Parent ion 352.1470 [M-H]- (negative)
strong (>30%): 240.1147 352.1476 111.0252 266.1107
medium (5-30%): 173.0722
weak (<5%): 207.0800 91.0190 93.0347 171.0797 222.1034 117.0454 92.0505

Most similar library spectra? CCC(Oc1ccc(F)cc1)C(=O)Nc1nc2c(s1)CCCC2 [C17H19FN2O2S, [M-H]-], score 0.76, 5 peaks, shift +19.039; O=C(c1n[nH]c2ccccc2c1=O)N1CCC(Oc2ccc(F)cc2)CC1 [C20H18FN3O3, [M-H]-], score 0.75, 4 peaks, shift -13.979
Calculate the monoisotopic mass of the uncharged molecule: 353.1540
Give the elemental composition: C20H20FN3O2
Putative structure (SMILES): Cc1cnn(-c2ccccc2)c1NC(=O)C(C)(C)Oc1ccc(F)cc1
Instrument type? Bruker timsTOF Pro 2
Collision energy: stepped 20/40/60 eV
CCS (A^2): 181.5
